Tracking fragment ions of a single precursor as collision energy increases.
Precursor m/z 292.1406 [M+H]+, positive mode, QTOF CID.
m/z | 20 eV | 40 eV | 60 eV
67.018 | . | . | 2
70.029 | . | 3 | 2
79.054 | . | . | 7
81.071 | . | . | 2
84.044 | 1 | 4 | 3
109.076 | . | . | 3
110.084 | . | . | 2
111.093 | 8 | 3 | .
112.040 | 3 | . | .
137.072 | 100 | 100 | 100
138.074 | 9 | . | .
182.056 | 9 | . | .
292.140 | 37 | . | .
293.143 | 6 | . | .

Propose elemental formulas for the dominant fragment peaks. 137.072 C7H9N2O+
Give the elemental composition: C13H17N5O3
Inferred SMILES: Cc1nn(C)c(C)c1C(=O)N1CCOCC1c1ncon1
